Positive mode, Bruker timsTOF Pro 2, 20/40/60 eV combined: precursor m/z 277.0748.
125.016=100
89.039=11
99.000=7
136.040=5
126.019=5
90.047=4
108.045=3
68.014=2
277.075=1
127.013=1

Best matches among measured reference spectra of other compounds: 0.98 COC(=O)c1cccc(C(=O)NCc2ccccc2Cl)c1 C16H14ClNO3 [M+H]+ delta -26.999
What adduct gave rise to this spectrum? [M+H]+
Possible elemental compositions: C9H10F2N4O4 (+1.9 ppm), C14H13ClN2O2 (+3.5 ppm), C9H14Cl2N6 (+6.6 ppm), C7H7F3N8O (-7.1 ppm), C9H10F6N2O (-8.0 ppm); 43 CHNOPSFCl formulas within 10 ppm
Molecular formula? C14H13ClN2O2
Write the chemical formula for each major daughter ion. 136.040 C7H6NO2+; 125.016 C7H6Cl+; 89.039 C7H5+
Structure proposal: O=C(NCc1ccc(Cl)cc1)c1conc1C1CC1
Known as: N-[(4-chlorophenyl)methyl]-3-cyclopropyl-1,2-oxazole-4-carboxamide
